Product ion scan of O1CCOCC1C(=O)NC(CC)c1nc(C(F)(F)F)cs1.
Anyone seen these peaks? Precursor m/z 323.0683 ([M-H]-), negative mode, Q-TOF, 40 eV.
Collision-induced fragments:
81.9755 999
131.9728 830
151.9788 769
Ion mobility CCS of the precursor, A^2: 169.3
